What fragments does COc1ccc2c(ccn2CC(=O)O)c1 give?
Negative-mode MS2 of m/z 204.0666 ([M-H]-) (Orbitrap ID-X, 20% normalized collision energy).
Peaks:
144.045 [6] = C9H6NO-, 146.060 [13] = C9H8NO-, 147.032 [6], 160.076 [73] = C10H10NO-, 204.066 [100] = C11H10NO3-
